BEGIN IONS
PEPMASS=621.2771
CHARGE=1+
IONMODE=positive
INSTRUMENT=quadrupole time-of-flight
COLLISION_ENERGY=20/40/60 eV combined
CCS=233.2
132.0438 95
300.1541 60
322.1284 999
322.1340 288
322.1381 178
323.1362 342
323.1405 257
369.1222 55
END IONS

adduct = [2M+Na]+
neutral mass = 299.1434
formula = C17H18FN3O
smiles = O=C(NCc1cccnc1)NC1CC(c2cccc(F)c2)C1
name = 1-[(pyridin-3-yl)methyl]-3-[(1r,3r)-3-(3-fluorophenyl)cyclobutyl]urea
